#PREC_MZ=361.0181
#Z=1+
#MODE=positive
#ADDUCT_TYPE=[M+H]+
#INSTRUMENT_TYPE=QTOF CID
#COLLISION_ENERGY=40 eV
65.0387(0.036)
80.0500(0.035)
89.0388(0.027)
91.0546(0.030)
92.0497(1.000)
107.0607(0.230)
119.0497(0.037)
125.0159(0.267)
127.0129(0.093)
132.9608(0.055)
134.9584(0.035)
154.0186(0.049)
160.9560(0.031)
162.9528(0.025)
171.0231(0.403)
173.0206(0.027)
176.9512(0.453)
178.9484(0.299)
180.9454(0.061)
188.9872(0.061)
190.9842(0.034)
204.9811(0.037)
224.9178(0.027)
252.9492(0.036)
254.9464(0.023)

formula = C14H14Cl2N2O3S
smiles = CCOc1c(S(=O)(=O)NCc2ccccn2)ccc(Cl)c1Cl
